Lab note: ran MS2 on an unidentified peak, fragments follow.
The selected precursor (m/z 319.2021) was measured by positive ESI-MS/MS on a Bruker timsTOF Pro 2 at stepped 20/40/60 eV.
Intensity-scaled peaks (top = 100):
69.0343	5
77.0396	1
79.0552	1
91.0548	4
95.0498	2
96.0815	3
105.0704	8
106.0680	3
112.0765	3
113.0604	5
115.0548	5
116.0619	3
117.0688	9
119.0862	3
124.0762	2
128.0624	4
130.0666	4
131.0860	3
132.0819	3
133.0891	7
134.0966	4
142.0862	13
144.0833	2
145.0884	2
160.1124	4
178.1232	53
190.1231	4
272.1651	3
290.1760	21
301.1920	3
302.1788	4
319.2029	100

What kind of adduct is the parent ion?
[M+H]+
Elemental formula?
C18H26N2O3
Resolved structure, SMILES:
Cc1ccccc1C1CN(C(=O)C(CN)C2CCOC2)CCO1
Q: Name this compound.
3-amino-1-[2-(2-methylphenyl)morpholin-4-yl]-2-(oxolan-3-yl)propan-1-one
